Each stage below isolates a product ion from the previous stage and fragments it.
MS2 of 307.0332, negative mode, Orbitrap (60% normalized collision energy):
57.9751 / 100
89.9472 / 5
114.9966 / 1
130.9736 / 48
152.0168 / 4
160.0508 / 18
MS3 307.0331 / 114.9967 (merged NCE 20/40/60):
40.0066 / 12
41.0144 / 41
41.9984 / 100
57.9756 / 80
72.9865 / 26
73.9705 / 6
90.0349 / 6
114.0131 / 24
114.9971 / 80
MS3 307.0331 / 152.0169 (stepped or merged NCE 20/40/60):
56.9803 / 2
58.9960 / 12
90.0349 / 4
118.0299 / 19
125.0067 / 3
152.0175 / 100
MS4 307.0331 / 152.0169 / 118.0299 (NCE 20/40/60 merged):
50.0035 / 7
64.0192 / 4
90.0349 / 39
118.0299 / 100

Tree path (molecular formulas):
C12H11N4O2S2-, minus C5H5N3OS gives C7H6NOS-, minus H2S gives C7H4NO-
ADDUCT: [M-H]-
FORMULA: C12H12N4O2S2
SMILES: Cc1nnc(SCC(=O)Nc2oc(C)c(C)c2C#N)s1
